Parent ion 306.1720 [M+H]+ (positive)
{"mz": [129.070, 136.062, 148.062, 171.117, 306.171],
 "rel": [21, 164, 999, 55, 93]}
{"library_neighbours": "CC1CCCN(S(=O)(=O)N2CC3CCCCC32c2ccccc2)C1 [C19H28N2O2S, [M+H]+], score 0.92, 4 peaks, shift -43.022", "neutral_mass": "305.1640", "candidate_formulas": "C15H20FN5O (-1.5 ppm), C18H19N5 (+2.2 ppm), C11H24N5O3P (+10.0 ppm); 19 CHNOPSFCl formulas within 10 ppm", "formula": "C18H19N5", "name": "1-phenyl-2-{[1,2,4]triazolo[4,3-a]pyrazin-8-yl}-2-azaspiro[3.4]octane", "smiles": "c1ccc(C2N(c3nccn4cnnc34)CC23CCCC3)cc1", "instrument": "Bruker timsTOF Pro 2", "collision_energy": "20 eV", "ccs": "173.9"}
